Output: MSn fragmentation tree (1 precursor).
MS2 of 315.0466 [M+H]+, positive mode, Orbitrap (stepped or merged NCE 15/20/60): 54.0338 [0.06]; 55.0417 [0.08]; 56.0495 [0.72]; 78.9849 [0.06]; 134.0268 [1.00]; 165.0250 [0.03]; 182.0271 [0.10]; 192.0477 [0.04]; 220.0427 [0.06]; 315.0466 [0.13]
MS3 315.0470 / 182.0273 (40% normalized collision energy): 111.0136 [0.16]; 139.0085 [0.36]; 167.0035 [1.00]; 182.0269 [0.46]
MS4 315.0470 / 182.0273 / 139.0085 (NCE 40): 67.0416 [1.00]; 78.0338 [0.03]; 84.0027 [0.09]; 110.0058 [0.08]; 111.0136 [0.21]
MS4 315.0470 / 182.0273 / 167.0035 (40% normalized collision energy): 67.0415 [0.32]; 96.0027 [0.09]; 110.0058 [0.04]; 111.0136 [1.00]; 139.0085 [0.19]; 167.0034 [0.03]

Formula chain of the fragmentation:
C12H15N2O4S2+, minus C4H7NO2S gives C8H8NO2S+, minus C2H3O gives C6H5NOS+
C12H15N2O4S2+, minus C4H7NO2S gives C8H8NO2S+, minus CH3 gives C7H5NO2S+
1. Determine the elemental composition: C12H14N2O4S2
2. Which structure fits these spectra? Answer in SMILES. COc1cccc2sc(OC3CN(S(C)(=O)=O)C3)nc12
